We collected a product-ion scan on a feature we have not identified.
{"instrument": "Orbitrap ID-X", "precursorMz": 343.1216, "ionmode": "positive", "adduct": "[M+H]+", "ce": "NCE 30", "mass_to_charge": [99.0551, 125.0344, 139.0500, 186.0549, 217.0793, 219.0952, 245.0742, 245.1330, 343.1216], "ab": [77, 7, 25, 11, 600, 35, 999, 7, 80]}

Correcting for [M+H]+, the parent compound comes out at 343.1216 - 1.0073 = 342.1143 Da.
formula_candidates=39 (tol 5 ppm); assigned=C17H18N4O2S; error=-2.1 ppm; rdbe=11
The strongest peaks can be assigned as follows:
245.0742 C13H13N2OS+, loss of C4H6N2O
219.0952 C12H15N2S+, loss of C5H4N2O2
217.0793 C12H13N2S+, loss of C5H6N2O2
99.0551 C4H7N2O+, loss of C13H12N2OS
Fragment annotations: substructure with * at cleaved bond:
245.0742 *C(=O)CSc1nc2c(cc1C#N)CCCCC2
219.0952 *CSc1nc2c(cc1C#N)CCCCC2
217.0793 *CSc1nc2c(cc1C#N)CCCCC2
99.0551 *Nc1cc(C)on1
The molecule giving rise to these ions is Cc1cc(NC(=O)CSc2nc3c(cc2C#N)CCCCC3)no1 (C17H18N4O2S).
